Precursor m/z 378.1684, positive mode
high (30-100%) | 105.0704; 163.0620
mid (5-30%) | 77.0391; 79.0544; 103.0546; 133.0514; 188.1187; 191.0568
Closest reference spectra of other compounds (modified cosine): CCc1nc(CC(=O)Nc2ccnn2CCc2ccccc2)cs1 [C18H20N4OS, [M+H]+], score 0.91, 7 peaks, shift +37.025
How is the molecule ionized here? [M+H]+
Anyone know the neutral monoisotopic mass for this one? 377.1600
Identify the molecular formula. C19H19N7O2
Which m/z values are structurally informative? 77.0391 = phenyl
What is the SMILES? Cn1ncc2c(=O)n(CC(=O)Nc3ccnn3CCc3ccccc3)cnc21
MS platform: Bruker timsTOF Pro 2
Collision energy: 40 eV
Collision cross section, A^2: 189.3
